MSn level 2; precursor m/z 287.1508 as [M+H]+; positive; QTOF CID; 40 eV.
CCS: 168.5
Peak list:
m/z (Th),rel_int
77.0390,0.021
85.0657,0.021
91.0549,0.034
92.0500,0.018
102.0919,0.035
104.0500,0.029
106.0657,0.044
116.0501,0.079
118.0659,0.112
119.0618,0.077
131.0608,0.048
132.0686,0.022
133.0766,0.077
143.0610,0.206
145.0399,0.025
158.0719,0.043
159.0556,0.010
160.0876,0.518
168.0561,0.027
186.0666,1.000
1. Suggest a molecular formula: C15H18N4O2
2. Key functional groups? urea; benzene ring; pyrazole
3. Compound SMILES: O=C(NCC1CCOC1)Nc1ccn(-c2ccccc2)n1
